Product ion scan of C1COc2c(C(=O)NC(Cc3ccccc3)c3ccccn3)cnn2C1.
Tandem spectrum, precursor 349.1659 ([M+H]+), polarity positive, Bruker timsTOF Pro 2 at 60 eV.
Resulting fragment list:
**minor [≤ 5 %]** 180.0821 [C13H10N+],182.0973 [C13H12N+]
**intermediate [5–30 %]** 151.0515 [C7H7N2O2+],167.0741
**dominant [> 30 %]** 123.0196 [C5H3N2O2+]
Ion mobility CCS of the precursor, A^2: 180.5
